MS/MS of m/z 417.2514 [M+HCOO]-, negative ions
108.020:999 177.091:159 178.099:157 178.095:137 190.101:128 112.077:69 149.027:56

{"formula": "C21H32N4O2", "fragments": "178.099 C9H12N3O-; 112.077 C6H10NO-; 108.020 C4H2N3O-", "smiles": "O=C(CC1CCC1)Nc1cnn(CC2CCCCN2C(=O)CC2CCC2)c1", "instrument": "Bruker timsTOF Pro 2", "collision_energy": "60 eV", "ccs": "209.1"}
